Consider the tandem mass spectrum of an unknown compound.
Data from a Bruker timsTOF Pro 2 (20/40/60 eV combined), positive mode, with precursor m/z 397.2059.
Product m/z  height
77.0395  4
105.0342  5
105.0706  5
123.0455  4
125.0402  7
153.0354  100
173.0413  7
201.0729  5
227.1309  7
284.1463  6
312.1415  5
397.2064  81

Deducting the [M+H]+ adduct from the precursor gives 397.2059 - 1.0073 = 396.1986 Da.
76 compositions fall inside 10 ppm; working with C19H26F2N4O3 (+3.3 ppm; RDBE 8).
Product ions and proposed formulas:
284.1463 C15H20F2NO2+, loss of C4H7N3O
201.0729 C10H11F2O2+, loss of C9H16N4O
173.0413 C8H7F2O2+, loss of C11H20N4O
125.0402 C7H6FO+, loss of C12H21FN4O2
Correct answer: CCOc1cccc(CN2CCCC(c3nc(N(C)C)no3)C2)c1OC(F)F with formula C19H26F2N4O3
